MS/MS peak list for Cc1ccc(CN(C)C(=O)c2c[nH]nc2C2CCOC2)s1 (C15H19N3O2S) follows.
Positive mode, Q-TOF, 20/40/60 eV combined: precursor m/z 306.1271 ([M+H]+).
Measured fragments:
+++ (30-100%)	111.027 [C6H7S+]
++ (5-30%)	77.038 / 119.061 [C7H7N2+] / 165.067 [C8H9N2O2+] / 196.109 [C9H14N3O2+]
+ (0-5%)	78.047 / 92.050 [C6H6N+] / 113.022 / 306.129 [C15H20N3O2S+]
